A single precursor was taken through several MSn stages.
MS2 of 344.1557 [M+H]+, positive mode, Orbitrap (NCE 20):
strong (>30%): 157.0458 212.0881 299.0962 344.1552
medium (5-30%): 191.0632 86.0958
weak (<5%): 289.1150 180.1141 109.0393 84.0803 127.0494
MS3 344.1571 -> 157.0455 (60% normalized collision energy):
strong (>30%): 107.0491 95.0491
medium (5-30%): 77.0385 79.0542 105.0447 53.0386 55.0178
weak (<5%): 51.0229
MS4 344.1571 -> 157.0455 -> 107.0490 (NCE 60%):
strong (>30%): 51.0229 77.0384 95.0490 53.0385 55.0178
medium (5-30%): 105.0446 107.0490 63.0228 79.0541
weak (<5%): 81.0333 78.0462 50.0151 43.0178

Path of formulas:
C19H20F2N3O+ -(C11H13N3)-> C8H7F2O+ -(CF2)-> C7H7O+
Question: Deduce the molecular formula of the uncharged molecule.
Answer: C19H19F2N3O
Question: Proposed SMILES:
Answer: Cc1nc2ccccc2n1C1CN(Cc2ccc(OC(F)F)cc2)C1
